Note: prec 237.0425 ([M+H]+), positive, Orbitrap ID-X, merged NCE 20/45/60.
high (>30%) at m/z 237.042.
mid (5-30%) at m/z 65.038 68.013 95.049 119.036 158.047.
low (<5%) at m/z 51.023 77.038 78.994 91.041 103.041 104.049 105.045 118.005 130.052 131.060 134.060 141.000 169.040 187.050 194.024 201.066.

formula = C11H9ClN2O2
smiles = COc1cc(Cl)nn(-c2ccccc2)c1=O
